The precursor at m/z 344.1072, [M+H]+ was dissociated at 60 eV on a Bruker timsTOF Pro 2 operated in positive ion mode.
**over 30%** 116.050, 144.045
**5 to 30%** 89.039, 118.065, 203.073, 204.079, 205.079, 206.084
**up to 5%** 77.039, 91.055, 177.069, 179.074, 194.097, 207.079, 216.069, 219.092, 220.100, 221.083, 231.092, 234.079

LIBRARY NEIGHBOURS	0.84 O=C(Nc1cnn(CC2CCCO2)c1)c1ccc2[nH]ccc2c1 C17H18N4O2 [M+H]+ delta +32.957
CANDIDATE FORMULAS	C17H17N3O3S (+2.5 ppm), C16H19ClFNO4 (+3.7 ppm), C17H17F4NS (-5.4 ppm), C14H13N7O4 (-8.7 ppm); 77 CHNOPSFCl formulas within 10 ppm
FORMULA	C17H17N3O3S
FRAGMENTS	144.045 C9H6NO+; 116.050 C8H6N+; 89.039 C7H5+
DIAGNOSTIC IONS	77.039 = phenyl
GROUPS	amide, sulfonamide, benzene ring, indole
SMILES	CNS(=O)(=O)c1cc(NC(=O)c2ccc3[nH]ccc3c2)ccc1C
